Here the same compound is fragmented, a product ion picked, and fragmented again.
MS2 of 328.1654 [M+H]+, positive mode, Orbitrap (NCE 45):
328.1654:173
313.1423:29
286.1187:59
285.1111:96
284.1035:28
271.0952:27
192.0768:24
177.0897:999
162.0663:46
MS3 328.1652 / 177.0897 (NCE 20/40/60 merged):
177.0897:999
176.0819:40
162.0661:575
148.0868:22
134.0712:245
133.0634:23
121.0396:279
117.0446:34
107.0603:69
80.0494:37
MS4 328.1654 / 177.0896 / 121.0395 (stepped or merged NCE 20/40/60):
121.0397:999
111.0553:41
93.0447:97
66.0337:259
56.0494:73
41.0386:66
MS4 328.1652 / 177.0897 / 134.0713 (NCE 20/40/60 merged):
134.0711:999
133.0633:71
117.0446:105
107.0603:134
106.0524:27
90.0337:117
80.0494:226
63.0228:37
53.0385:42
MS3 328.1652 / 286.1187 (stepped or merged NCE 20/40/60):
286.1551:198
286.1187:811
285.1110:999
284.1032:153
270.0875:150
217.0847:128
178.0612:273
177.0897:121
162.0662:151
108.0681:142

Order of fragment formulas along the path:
C18H22N3O3+, minus C9H11O2 gives C9H11N3O+, minus C2H3O gives C7H8N3+
C18H22N3O3+, minus C3H6 gives C15H16N3O3+
What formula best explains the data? C18H21N3O3. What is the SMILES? CCCOc1cccc(Oc2cc3c(cc2N)n(C)c(=O)n3C)c1.
